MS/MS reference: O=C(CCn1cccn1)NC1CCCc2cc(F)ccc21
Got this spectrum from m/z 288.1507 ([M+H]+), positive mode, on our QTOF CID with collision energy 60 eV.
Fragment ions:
Dominant [above 30% of base peak] | 109.0452
Intermediate [5-30%] | 149.0770,147.0611,134.0529,133.0453,129.0702
Minor [below 5%] | 146.0529,128.0628,127.0545,83.0292
